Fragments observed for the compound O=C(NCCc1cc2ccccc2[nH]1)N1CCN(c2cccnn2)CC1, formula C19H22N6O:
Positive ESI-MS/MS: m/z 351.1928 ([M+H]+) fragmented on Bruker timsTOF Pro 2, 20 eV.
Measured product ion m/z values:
# Big peaks (above 30% of base peak)
165.114 [C8H13N4+] / 187.087 [C11H11N2O+] / 351.193 [C19H23N6O+]
# Mid-size peaks (5-30%)
144.082 [C10H10N+] / 208.120 [C9H14N5O+]
# Small peaks (below 5%)
191.093 [C9H11N4O+]
